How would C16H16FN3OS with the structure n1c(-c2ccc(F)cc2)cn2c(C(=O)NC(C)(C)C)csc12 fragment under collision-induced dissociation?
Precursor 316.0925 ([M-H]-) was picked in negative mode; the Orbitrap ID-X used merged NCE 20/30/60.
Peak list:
57.9752	6
95.9907	2
158.0402	2
185.0511	16
190.0122	3
216.0153	5	C11H5FN2S-
217.0231	100	C11H6FN2S-
261.0131	4
316.0915	9	C16H15FN3OS-
